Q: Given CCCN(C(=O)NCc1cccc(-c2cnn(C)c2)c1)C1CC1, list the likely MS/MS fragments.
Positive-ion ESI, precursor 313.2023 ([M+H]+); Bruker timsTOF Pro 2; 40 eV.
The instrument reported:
**over 30%** 100.1127 [C6H14N+]; 171.0921 [C11H11N2+]
**5 to 30%** 103.0548; 130.0657; 155.0609 [C10H7N2+]
**up to 5%** 143.0735; 144.0814; 156.0679 [C10H8N2+]; 214.0986 [C12H12N3O+]
